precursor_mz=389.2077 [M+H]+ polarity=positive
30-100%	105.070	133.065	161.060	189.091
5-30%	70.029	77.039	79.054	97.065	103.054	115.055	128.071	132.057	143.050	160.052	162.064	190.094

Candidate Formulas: C21H28N2O5 (+1.5 ppm), C18H32ClF3O3 (+3.1 ppm), C26H28O3 (-8.8 ppm); 78 CHNOPSFCl formulas within 10 ppm
Formula: C21H28N2O5
Fragments: 189.091 C12H13O2+; 161.060 C10H9O2+; 105.070 C8H9+
Diagnostic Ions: 77.039 = phenyl
Groups: urea; benzene ring; morpholine; furan
Smiles: CCOc1cccc2cc(C(C)NC(=O)N3CCOC4(CCOCC4)C3)oc12
Instrument: Bruker timsTOF Pro 2
Collision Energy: 60 eV
Ccs: 195.3
